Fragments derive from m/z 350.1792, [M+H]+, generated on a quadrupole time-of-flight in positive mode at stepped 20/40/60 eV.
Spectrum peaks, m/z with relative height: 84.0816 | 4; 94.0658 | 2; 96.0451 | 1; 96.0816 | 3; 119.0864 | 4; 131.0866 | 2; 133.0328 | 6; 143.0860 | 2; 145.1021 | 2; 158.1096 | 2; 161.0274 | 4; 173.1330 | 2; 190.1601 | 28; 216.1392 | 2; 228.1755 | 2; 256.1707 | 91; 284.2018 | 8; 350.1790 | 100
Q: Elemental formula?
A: C19H27NO3S
Q: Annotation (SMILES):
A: Cc1cc(C)cc(C2CCN(C(=O)CC3CCS(=O)(=O)C3)CC2)c1
